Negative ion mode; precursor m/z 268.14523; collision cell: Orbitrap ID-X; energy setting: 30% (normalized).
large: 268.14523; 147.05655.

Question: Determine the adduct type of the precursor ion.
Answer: [M-H]-
Question: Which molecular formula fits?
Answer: C16H19N3O
Question: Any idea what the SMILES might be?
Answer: Cc1ccc(NC(=O)C2CC2c2cncn2C)cc1C
